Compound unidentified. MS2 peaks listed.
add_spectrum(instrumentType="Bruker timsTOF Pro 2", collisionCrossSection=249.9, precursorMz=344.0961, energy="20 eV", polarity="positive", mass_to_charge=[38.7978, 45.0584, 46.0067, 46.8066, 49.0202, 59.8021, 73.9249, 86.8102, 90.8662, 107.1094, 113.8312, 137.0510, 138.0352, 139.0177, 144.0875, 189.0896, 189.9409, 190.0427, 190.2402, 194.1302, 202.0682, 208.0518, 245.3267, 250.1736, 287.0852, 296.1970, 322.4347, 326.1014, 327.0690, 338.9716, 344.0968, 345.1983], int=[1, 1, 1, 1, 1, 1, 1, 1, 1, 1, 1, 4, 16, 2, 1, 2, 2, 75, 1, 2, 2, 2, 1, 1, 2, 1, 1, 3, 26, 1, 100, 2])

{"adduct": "[M+H]+", "neutral_mass": "343.0881", "formula": "C16H11F2N5O2", "groups": "amide; benzene ring; aryl fluoride", "name": "N-(4-carbamoyl-2-fluorophenyl)-2-(4-fluorophenyl)-2H-1,2,3-triazole-4-carboxamide", "smiles": "NC(=O)c1ccc(NC(=O)c2cnn(-c3ccc(F)cc3)n2)c(F)c1"}
